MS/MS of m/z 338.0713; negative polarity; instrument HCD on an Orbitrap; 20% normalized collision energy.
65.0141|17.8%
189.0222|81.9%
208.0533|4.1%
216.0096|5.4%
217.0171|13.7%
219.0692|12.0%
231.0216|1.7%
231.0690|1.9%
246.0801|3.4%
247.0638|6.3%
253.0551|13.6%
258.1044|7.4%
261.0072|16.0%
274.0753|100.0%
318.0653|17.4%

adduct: [M-H]-
candidate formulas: C15H15ClFN3O3 (-0.1 ppm), C18H14ClN3O2 (+3.3 ppm), C12H22Cl2F3NS (-4.8 ppm); 42 CHNOPSFCl formulas within 5 ppm
formula: C15H15ClFN3O3
neutral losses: FH (hydrogen fluoride) to 318.0653
smiles: CCCN(Cc1c(F)cccc1Cl)C(=O)c1cc(C(=O)O)[nH]n1
